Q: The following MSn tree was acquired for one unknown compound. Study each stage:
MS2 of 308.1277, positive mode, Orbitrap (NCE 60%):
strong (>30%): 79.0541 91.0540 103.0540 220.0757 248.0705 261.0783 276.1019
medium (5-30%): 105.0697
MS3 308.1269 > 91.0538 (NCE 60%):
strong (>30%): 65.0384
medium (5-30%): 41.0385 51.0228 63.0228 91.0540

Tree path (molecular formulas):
C19H18NO3+ -(C12H11NO3)-> C7H7+
1. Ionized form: [M+H]+
2. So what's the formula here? C19H17NO3
3. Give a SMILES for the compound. CCc1ccc(-n2cc(C(=O)OC)c3ccccc3c2=O)cc1
